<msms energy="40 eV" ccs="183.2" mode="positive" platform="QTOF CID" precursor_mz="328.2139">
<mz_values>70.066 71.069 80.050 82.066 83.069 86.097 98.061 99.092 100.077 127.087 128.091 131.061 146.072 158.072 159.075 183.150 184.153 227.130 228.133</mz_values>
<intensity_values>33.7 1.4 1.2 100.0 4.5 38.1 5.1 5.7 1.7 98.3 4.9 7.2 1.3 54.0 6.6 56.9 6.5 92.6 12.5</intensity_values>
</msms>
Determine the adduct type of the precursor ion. [M+H]+. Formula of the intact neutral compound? C18H25N5O. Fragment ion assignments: 227.130 C13H15N4+; 183.150 C10H19N2O+; 158.072 C9H8N3+; 127.087 C6H11N2O+; 82.066 C5H8N+. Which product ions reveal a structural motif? 70.066 = pyrrolinium (proline/pyrrolidine immonium). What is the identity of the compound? N-tert-butyl-1-[(1-phenyl-1H-1,2,4-triazol-5-yl)methyl]pyrrolidine-2-carboxamide. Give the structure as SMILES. CC(C)(C)NC(=O)C1CCCN1Cc1ncnn1-c1ccccc1.
